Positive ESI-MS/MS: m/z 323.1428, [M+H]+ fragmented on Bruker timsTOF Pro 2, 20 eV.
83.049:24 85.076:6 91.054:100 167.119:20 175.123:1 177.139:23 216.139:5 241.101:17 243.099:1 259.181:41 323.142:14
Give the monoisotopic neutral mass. 322.1351. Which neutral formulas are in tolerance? C16H22N2O3S (+1.3 ppm), C16H20ClFN4 (-1.6 ppm), C11H22F4N2O2S (+5.3 ppm), C16H19FN2O4 (+8.2 ppm), C11H20F2N6OS (-10.0 ppm); 45 CHNOPSFCl formulas within 10 ppm. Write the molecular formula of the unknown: C16H22N2O3S. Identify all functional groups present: amide; sulfonamide; benzene ring; piperazine. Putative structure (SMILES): CC1CC1C(=O)N1CCN(S(=O)(=O)Cc2ccccc2)CC1.
